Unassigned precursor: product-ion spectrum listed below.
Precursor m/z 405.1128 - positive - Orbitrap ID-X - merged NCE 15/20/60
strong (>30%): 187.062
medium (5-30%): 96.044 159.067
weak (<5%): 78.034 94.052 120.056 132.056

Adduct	[M+H]+
Formula	C20H16N6O2S
Smiles	c1ccc(C(=O)Nc2cccc(NC(=O)c3cnn(-c4ccccn4)c3N)c2)s1
